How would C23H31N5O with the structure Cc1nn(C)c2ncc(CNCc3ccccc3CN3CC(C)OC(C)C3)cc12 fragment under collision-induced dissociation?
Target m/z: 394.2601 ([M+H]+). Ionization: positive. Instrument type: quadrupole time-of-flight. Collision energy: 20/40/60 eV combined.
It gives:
> 30 %: 160.088. 5–30 %: 105.071; 218.155; 394.262.
